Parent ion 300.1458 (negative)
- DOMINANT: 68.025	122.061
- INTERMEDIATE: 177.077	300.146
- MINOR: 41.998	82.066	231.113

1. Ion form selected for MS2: [M-H]-
2. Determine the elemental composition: C15H19N5O2
3. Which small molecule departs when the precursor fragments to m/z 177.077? C7H9NO
4. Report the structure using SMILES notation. COc1cccc(NC(=O)N2CCCC2Cn2cncn2)c1
5. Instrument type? Orbitrap ID-X
6. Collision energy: 20% (normalized)
